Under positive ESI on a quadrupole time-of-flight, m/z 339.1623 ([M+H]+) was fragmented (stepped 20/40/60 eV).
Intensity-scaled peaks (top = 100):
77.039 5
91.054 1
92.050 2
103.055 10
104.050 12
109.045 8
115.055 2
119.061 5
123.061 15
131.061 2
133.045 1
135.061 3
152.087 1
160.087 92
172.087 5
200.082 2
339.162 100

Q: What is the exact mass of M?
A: 338.1543
Q: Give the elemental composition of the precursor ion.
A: C19H20FN4O+
Q: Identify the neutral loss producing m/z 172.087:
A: C9H10FNO
Q: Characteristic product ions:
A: 109.045 = fluorobenzyl, 77.039 = phenyl
Q: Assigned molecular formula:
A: C19H19FN4O
Q: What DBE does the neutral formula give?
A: 12
Q: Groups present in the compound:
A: amide, benzene ring, aryl fluoride
Q: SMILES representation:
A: Cc1nc(-c2ccccc2)n(CC(=O)NCCc2ccc(F)cc2)n1
